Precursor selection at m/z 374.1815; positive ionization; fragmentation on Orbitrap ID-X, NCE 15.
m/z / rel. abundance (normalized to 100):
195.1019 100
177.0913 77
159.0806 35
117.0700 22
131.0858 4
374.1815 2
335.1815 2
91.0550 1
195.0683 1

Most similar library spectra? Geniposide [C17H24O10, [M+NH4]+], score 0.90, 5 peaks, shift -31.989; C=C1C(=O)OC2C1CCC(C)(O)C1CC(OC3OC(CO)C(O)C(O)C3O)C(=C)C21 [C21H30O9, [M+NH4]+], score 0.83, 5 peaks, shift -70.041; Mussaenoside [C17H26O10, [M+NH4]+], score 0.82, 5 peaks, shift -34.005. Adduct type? [M+NH4]+. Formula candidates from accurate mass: C17H24O8 (+1.6 ppm), C16H28ClF2O2P (-1.9 ppm), C17H23F2N2O2P (+3.2 ppm); 36 CHNOPSFCl formulas within 5 ppm. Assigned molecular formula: C17H24O8. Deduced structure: O=C(O)CC(CCc1ccccc1)OC1OC(CO)C(O)C(O)C1O. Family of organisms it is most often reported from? Lamiaceae.
